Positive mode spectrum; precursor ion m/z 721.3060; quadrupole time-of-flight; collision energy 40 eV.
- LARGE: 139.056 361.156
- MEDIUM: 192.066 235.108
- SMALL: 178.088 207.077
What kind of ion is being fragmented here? [2M+H]+. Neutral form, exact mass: 360.1485. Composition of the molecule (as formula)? C19H21FN2O4. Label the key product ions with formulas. 361.156 C19H22FN2O4+; 235.108 C12H15N2O3+; 192.066 C10H10NO3+. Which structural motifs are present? amide; methoxy; carbamate; benzene ring; aryl fluoride. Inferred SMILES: CCOC(=O)Nc1cccc(C(=O)N(C)Cc2ccc(OC)c(F)c2)c1.
